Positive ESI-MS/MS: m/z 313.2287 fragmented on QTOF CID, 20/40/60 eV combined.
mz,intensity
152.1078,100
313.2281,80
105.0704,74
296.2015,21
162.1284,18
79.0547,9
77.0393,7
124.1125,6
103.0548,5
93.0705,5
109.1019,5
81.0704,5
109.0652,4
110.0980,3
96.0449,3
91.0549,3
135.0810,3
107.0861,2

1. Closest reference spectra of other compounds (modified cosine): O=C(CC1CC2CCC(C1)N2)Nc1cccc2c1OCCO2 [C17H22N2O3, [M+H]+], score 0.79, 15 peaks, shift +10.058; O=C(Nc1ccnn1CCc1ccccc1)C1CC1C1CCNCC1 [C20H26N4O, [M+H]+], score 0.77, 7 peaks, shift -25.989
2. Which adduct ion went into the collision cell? [M+H]+
3. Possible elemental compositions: C12H30ClFN6 (+3.1 ppm), C20H28N2O (+4.0 ppm), C10H26F2N8O (+5.3 ppm), C9H28N8O4 (-6.2 ppm), C15H28F4N2 (+8.2 ppm); 12 CHNOPSFCl formulas within 10 ppm
4. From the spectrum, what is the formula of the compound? C20H28N2O
5. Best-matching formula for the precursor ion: C20H29N2O+
6. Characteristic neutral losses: H3N (ammonia) to 296.2015
7. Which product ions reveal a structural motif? 77.0393 = phenyl
8. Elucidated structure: Cc1ccc(CN(C(=O)CC2CC3CCC(C2)N3)C2CC2)cc1
